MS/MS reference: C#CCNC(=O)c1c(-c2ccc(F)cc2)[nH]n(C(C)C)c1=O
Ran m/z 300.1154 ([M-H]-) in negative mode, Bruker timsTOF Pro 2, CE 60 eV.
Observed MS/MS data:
**High (> 30 %)** 119.030
**Mid (5–30 %)** 95.030 [C6H4F-] 99.024 121.046 177.047 [C9H6FN2O-] 189.048 [C10H6FN2O-] 203.026 [C10H4FN2O2-] 203.063 [C11H8FN2O-]
CCS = 174.3
